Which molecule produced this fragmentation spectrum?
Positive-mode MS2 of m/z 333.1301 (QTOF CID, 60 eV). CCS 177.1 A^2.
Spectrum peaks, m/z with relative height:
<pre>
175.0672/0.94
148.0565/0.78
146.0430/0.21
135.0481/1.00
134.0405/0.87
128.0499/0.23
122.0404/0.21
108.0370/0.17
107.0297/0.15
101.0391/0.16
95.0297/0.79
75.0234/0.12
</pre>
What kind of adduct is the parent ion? [M+H]+. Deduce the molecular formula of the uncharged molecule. C15H17FN6S. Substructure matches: aniline nitrogen, thioether, benzene ring, pyrazole, aryl fluoride. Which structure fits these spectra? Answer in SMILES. CC(C)n1c(N)nnc1SCc1ccn(-c2cccc(F)c2)n1. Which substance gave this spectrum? 5-({[1-(3-fluorophenyl)-1H-pyrazol-3-yl]methyl}sulfanyl)-4-(propan-2-yl)-4H-1,2,4-triazol-3-amine.
